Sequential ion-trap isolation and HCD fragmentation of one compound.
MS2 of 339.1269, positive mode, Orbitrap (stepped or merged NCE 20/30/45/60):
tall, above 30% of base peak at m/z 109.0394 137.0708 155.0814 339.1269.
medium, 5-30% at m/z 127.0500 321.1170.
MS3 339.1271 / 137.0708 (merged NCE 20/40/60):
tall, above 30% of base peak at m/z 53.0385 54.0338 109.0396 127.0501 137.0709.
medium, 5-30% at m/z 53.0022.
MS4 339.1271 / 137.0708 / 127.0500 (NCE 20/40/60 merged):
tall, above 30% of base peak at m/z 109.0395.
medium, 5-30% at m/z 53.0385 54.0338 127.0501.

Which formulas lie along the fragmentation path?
C18H19N4OS+, minus C11H10N2S gives C7H9N2O+
Precursor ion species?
[M+H]+
Formula:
C18H18N4OS
Give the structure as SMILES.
CCn1nc(C(=O)Nc2nc3c(s2)CCc2ccccc2-3)cc1C
